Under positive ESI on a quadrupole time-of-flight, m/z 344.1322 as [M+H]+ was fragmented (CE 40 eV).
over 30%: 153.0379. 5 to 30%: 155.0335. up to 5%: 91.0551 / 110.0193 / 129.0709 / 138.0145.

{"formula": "C19H21NO3S", "fragments": "153.0379 C8H9OS+, 138.0145 C7H6OS+, 129.0709 C10H9+, 91.0551 C7H7+", "diagnostic_ions": "91.0551 = benzyl/tropylium", "smiles": "CCc1sc(C(=O)N2CC(C(=O)O)C(c3ccccc3)C2)cc1C"}
